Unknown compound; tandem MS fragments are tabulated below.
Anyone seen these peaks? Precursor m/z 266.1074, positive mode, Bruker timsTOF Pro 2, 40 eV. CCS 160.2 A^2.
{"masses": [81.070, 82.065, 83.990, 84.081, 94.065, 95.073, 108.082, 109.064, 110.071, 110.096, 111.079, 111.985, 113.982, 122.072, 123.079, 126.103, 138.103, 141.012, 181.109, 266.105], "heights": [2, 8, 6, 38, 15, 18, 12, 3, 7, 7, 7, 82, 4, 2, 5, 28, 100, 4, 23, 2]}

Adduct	[M+H]+
Neutral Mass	265.0997
Fragments	138.103 C7H12N3+, 126.103 C6H12N3+, 111.985 C4H2NOS+
Formula	C11H15N5OS
Rdbe	7
Groups	amide; thiazole
Smiles	CC(C)c1nnc(CNC(=O)c2cscn2)n1C
